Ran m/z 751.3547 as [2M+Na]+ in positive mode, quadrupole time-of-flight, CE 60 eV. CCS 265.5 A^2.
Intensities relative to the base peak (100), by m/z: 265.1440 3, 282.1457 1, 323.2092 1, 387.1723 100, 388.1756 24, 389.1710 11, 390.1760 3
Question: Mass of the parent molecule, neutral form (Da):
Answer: 364.1821
Question: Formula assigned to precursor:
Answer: C38H56N4NaO6S2+
Question: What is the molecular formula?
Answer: C19H28N2O3S
Question: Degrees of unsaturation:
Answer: 7
Question: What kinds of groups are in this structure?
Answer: amide, sulfonamide, benzene ring
Question: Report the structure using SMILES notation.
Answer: CC(C)NS(=O)(=O)Cc1ccccc1CNC(=O)C1CC2CCC1C2
